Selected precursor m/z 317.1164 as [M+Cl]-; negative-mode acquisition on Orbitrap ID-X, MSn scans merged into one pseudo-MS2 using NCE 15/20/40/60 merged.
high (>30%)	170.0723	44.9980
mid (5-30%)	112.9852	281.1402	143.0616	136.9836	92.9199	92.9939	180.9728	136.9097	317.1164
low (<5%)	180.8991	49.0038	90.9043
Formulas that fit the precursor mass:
C16H18N4O (-3.8 ppm), C10H23ClN4O3 (+4.0 ppm), C9H23N4O4P (+4.6 ppm), C8H20ClFN8 (-4.8 ppm); 11 CHNOPSFCl formulas within 5 ppm
Top-ranked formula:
C16H18N4O
Formula, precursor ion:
C16H18ClN4O-
MS2 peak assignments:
281.1402 C16H17N4O-, 170.0723 C10H8N3-
Propose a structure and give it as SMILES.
c1nc(-c2ccccc2)ncc1NC(=O)NC1(C)CCC1
